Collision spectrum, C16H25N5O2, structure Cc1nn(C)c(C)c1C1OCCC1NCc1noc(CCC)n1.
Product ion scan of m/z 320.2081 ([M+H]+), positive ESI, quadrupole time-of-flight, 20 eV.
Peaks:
BEGIN PEAKS
98.0605 = 0.24 <C5H8NO+>
111.0923 = 0.29 <C6H11N2+>
123.0921 = 0.12 <C7H11N2+>
140.0824 = 0.34 <C6H10N3O+>
151.0871 = 0.35 <C8H11N2O+>
179.1184 = 0.86 <C10H15N2O+>
190.1347 = 0.23 <C11H16N3+>
208.1451 = 0.16 <C11H18N3O+>
210.1245 = 0.38 <C10H16N3O2+>
290.1987 = 0.64 <C15H24N5O+>
302.1986 = 1.00 <C16H24N5O+>
320.2087 = 0.66 <C16H26N5O2+>
END PEAKS
